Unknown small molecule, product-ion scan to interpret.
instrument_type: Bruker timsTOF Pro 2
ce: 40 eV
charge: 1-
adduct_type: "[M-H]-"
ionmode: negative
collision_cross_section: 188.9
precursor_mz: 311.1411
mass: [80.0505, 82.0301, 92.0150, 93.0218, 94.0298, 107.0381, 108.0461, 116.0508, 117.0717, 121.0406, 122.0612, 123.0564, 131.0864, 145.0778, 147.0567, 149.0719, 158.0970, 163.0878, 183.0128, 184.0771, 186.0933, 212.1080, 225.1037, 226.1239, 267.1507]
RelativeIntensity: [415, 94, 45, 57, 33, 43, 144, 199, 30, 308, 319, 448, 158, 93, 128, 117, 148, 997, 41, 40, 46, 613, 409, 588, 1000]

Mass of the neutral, [M-H]- basis: 311.1411 + 1.0073 = 312.1484 Da
Got 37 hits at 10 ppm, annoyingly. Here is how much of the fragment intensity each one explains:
C18H20N2O3 +3.2 ppm, 99%
C12H21N6O2P +6.5 ppm, 99%
C11H17FN8O2 +8.1 ppm, 99%
Tie-break: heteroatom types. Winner C18H20N2O3 (+3.2 ppm, RDBE 10); runner-up C12H21N6O2P needs more element kinds.
The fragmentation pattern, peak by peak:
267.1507 C17H19N2O-, loss of carbon dioxide (CO2)
225.1037 C14H13N2O-, loss of C4H6O2
163.0878 C9H11N2O-, loss of C9H8O2
158.0970 C11H12N-, loss of C7H7NO3
131.0864 C10H11-, loss of C8H8N2O3
123.0564 C6H7N2O-, loss of C12H12O2
121.0406 C6H5N2O-, loss of C12H14O2
116.0508 C8H6N-, loss of C10H13NO3
80.0505 C5H6N-, loss of C13H13NO3
Fragment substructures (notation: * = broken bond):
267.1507 *c1ccc(C(=O)N2CC(c3ccccc3)CC2C)n1C
158.0970 *N1CC(c2ccccc2)CC1C
131.0864 *C(C)CC(*)c1ccccc1
80.0505 *c1ccc(*)n1C
Record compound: 1-methyl-5-(2-methyl-4-phenylpyrrolidine-1-carbonyl)-1H-pyrrole-2-carboxylic acid [C18H20N2O3] CC1CC(c2ccccc2)CN1C(=O)c1ccc(C(=O)O)n1C
Note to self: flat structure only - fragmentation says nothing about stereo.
